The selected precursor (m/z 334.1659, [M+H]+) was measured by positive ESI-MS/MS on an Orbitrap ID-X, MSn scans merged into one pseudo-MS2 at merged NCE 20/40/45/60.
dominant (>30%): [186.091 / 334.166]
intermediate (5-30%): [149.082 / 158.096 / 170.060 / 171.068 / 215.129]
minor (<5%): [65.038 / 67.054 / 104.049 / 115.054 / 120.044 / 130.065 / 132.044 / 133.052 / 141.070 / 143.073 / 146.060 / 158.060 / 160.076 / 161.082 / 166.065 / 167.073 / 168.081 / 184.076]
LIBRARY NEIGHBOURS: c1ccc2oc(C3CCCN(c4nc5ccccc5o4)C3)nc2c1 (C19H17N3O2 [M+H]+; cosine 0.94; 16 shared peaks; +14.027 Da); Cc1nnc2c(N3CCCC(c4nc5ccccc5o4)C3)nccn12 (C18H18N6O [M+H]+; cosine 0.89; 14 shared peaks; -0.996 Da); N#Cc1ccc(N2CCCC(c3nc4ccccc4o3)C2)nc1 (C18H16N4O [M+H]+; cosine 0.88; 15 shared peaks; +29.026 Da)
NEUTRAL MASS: 333.1590
FORMULA: C19H19N5O
SMILES: Cn1c(N2CCCC(c3nc4ccccc4o3)C2)nc2cccnc21
